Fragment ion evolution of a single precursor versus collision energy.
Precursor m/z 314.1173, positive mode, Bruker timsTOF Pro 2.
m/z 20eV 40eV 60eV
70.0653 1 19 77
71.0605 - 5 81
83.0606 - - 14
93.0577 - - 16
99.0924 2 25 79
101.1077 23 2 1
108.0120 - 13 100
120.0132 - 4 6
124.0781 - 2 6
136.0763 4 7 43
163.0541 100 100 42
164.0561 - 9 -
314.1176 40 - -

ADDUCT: [M+H]+
FRAGMENTS: 136.0763 C8H10NO+, 108.0120 C2H6NO2S+, 101.1077 C5H13N2+, 99.0924 C5H11N2+, 93.0577 C6H7N+, 83.0606 C4H7N2+, 71.0605 C3H7N2+, 70.0653 C4H8N+
FORMULA: C13H19N3O4S
NAME: N-(4-methoxyphenyl)-2-(6-methyl-1,1-dioxo-1lambda6,2,6-thiadiazinan-2-yl)acetamide
SMILES: COc1ccc(NC(=O)CN2CCCN(C)S2(=O)=O)cc1
